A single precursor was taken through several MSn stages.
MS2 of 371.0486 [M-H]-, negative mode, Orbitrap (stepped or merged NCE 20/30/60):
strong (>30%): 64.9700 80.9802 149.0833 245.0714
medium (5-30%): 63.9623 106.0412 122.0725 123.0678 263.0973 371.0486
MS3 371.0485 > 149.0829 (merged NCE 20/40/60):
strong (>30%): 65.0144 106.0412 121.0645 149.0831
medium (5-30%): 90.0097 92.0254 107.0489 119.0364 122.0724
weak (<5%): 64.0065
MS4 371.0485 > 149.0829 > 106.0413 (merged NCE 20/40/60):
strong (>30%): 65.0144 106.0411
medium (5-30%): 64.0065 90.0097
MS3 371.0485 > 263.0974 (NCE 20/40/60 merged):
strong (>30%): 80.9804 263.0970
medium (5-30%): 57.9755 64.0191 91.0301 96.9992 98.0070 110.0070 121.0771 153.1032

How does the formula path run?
C13H15N4O5S2- -(C6H6O5S2)-> C7H9N4- -(C2H5N)-> C5H4N3-
{"formula": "C13H16N4O5S2", "smiles": "n1(CCOC)nnc2c1CCN(S(=O)(=O)c1cc(C(=O)O)cs1)C2"}
